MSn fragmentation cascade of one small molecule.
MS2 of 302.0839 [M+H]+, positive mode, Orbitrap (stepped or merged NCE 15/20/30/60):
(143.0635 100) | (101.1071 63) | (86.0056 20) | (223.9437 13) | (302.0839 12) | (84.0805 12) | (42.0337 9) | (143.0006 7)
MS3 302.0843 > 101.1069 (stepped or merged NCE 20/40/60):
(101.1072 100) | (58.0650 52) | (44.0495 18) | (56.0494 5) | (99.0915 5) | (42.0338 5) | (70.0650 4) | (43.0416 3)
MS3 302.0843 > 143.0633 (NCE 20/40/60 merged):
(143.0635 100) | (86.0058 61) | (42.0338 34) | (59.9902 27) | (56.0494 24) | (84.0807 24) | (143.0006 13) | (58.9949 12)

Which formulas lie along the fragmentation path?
C11H17ClN5OS+ -(C6H4ClN3OS)-> C5H13N2+
C11H17ClN5OS+ -(C5H6ClN3O)-> C6H11N2S+
Best-fit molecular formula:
C11H16ClN5OS
Compound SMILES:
CN1CCN(C(=S)NC(=O)c2nn(C)cc2Cl)CC1
Common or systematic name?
4-chloro-1-methyl-N-[(4-methyl-1-piperazinyl)carbothioyl]-1H-pyrazole-3-carboxamide
